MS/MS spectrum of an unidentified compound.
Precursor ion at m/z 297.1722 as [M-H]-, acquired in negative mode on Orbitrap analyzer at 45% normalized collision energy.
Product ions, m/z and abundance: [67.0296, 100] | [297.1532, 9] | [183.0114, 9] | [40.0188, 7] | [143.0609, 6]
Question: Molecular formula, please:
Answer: C17H22N4O
Question: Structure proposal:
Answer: c1(C(=O)NC2CCN(CCc3ccccc3)CC2)ccn[nH]1
